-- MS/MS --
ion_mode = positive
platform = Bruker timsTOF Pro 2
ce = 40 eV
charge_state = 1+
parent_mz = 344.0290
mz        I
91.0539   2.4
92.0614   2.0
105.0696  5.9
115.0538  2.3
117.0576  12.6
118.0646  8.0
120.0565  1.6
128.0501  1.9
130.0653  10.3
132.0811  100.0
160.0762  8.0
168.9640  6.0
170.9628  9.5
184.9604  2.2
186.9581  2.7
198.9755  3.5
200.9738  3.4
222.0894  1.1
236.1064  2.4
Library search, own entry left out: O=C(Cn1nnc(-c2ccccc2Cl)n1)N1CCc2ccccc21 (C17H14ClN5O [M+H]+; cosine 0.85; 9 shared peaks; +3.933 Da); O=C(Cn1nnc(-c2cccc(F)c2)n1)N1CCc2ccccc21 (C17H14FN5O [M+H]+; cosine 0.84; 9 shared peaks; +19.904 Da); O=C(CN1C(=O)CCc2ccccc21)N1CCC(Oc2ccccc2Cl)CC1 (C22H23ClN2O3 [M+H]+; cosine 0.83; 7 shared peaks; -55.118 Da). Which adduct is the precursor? [M+H-H2O]+. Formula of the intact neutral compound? C17H16BrNO3. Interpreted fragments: 160.0762 C10H10NO+; 132.0811 C9H10N+; 130.0653 C9H8N+; 118.0646 C8H8N+; 117.0576 C8H7N+. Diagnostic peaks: 91.0539 = benzyl/tropylium. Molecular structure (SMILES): O=C(COc1ccc(Br)cc1CO)N1CCc2ccccc21.
